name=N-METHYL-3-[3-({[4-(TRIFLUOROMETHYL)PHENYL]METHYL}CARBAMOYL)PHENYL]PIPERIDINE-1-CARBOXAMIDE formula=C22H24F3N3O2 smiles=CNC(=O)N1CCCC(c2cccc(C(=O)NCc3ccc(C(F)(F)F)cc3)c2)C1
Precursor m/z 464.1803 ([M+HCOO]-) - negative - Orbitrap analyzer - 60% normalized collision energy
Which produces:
Product m/z: 41.998,44.998,73.040,145.027,152.031,180.026,200.032,341.146,361.152,367.124,387.131
relative abundance: 7,100,8,5,4,7,30,12,25,5,22
